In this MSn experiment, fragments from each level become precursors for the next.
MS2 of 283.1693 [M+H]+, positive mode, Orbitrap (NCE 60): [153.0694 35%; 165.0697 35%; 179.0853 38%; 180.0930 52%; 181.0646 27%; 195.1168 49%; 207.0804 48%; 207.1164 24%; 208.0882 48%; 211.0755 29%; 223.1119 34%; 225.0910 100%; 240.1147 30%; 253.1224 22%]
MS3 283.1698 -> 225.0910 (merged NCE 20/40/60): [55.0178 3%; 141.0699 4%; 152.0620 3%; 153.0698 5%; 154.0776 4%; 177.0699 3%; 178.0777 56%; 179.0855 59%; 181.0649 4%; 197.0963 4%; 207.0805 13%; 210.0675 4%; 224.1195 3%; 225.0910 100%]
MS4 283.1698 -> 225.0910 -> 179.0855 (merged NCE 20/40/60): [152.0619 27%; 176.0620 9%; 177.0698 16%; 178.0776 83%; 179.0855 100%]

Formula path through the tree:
C19H23O2+ -(C4H10)-> C15H13O2+ -(CH2O2)-> C14H11+
1. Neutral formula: C19H22O2
2. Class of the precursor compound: Lipids and lipid-like molecules > Prenol lipids
3. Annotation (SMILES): CC(C)C1=Cc2ccc3c(c2C(=O)C1=O)CCCC3(C)C
4. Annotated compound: Miltirone
